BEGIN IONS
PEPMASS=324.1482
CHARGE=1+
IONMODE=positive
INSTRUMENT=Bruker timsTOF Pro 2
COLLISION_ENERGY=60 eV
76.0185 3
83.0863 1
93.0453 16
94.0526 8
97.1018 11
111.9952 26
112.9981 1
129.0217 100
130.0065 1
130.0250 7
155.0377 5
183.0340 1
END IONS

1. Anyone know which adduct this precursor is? [M+H]+
2. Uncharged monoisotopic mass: 323.1401
3. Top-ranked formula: C16H22ClN3O2
4. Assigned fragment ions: 155.0377 C7H8ClN2+; 129.0217 C5H6ClN2+; 111.9952 C5H3ClN+; 97.1018 C7H13+; 94.0526 C5H6N2+; 93.0453 C5H5N2+; 76.0185 C5H2N+
5. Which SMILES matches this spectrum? c1ccnc(NC(=O)C(C)NC(=O)CC2CCCCC2)c1Cl
